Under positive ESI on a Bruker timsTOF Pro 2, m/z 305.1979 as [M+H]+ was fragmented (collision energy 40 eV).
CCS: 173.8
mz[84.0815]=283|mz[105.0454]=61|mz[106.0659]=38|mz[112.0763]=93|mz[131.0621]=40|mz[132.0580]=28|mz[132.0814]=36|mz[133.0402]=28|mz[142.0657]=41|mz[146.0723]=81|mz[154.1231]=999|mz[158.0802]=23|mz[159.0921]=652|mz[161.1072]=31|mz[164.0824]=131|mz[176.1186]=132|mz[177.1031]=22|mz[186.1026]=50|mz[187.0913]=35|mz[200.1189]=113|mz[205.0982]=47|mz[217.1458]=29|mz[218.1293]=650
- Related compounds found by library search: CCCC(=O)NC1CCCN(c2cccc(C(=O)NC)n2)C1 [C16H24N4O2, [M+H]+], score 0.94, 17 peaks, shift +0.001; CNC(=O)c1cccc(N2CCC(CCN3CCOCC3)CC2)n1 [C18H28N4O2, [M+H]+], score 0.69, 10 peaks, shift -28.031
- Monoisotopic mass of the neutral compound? 304.1899
- Anyone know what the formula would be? C16H24N4O2
- What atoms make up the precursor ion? C16H25N4O2+
- Annotated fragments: 218.1293 C12H16N3O+, 200.1189 C12H14N3+, 176.1186 C10H14N3+, 164.0824 C8H10N3O+, 159.0921 C10H11N2+, 154.1231 C9H16NO+, 112.0763 C6H10NO+, 84.0815 C5H10N+
- Please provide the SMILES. CNC(=O)c1cccc(N2CCCC(NC(=O)C(C)C)C2)n1
